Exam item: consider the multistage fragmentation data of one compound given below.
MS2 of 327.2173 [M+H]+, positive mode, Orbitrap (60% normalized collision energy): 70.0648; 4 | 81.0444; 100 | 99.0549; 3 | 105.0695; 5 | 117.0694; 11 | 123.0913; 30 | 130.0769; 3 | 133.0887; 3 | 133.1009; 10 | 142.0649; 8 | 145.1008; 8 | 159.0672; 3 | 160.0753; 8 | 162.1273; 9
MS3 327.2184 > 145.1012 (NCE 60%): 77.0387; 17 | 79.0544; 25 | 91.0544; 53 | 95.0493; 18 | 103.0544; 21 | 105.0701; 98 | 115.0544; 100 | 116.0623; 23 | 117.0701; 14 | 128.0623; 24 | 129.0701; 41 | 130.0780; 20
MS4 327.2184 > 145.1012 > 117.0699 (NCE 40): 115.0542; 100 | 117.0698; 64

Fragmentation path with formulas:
C19H27N4O+ -(C8H14N4O)-> C11H13+ -(C2H4)-> C9H9+
{"formula": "C19H26N4O", "smiles": "CCc1ccc2c(c1)CCN(C(=O)NCc1ccn(C(C)C)n1)C2"}
